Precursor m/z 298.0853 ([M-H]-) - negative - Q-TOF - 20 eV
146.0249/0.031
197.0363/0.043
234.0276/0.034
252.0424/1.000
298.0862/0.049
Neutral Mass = 299.0924
Candidate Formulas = C14H18ClNO4 (+0.5 ppm), C12H14FN3O5 (+2.8 ppm), C13H15F2N3OS (+7.3 ppm); 39 CHNOPSFCl formulas within 10 ppm
Formula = C14H18ClNO4
Fragments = 252.0424 C12H11ClNO3-; 146.0249 C8H4NO2-
Smiles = Oc1cc(C(=O)NCC2(O)CC(OCC)C2)ccc1Cl
